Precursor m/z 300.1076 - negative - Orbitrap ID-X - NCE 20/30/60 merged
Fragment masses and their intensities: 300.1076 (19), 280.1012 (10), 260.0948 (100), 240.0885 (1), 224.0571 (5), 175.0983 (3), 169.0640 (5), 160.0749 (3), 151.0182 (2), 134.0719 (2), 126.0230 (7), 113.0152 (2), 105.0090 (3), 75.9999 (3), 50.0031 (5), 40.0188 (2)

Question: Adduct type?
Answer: [M-H]-
Question: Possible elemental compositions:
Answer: C12H14F3N5O (-0.6 ppm), C8H20ClN5O5 (-1.4 ppm), C7H20FN7OS2 (-2.0 ppm), C9H21ClFN5OS (+3.1 ppm), C9H15F4N5O2 (-4.4 ppm); 18 CHNOPSFCl formulas within 5 ppm
Question: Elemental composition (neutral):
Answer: C12H14F3N5O
Question: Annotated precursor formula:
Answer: C12H13F3N5O-
Question: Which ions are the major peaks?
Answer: 280.1012 C12H12F2N5O-; 260.0948 C12H11FN5O-; 50.0031 C3N-
Question: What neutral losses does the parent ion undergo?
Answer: FH (hydrogen fluoride) to 280.1012
Question: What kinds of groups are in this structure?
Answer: amide, pyrazole, trifluoromethyl
Question: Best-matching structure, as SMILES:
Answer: Cc1nn(C)c(C)c1-c1cc(C(=O)NCC(F)(F)F)[nH]n1
